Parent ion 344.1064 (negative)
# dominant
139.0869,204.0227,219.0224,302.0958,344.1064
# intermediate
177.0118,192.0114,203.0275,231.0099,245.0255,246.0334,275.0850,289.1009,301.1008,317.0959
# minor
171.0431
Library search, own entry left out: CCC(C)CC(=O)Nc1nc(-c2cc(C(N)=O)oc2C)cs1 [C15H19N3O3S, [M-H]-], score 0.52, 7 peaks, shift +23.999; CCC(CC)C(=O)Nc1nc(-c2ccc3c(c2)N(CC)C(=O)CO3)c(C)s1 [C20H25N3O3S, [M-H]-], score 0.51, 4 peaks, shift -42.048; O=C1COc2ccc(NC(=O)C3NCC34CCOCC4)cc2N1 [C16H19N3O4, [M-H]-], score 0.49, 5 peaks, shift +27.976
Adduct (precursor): [M-H]-
Neutral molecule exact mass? 345.1147
Formula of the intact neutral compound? C17H19N3O3S
Total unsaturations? 10
In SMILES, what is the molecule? CCC(CC)C(=O)Nc1nc(-c2ccc3c(c2)NC(=O)CO3)cs1
Which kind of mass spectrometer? Orbitrap ID-X
CE: 45% (normalized)
